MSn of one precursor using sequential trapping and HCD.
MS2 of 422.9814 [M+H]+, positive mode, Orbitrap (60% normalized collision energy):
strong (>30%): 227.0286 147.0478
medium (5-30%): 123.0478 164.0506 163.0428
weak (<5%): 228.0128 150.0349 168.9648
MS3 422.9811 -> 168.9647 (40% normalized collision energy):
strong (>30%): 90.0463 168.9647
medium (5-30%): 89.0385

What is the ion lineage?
C17H13BrFN2O3S+ -(C10H7FN2O3S)-> C7H6Br+
formula	C17H12BrFN2O3S
smiles	O=C(Cc1ccc(Br)cc1)NS(=O)(=O)c1ccc(F)c2ncccc12
